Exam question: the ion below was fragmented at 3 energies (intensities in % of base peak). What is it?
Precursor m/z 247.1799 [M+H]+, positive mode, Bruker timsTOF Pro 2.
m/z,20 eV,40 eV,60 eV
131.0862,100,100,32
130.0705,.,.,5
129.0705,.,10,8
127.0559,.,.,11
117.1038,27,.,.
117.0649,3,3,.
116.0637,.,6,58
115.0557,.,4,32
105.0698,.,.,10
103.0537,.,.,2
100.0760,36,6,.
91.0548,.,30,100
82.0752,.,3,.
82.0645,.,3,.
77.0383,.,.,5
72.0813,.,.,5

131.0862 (C10H11+) is most intense at low collision energy but is overtaken by 91.0548 (C7H7+) at high collision energy.
Question: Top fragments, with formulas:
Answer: 131.0862 C10H11+; 129.0705 C10H9+; 127.0559 C10H7+; 117.1038 C5H13N2O+; 116.0637 C9H8+; 115.0557 C9H7+; 100.0760 C5H10NO+; 91.0548 C7H7+
Question: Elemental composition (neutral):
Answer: C15H22N2O
Question: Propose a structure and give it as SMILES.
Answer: Cc1ccc2c(c1)C(NCC(C)(C)C(N)=O)CC2
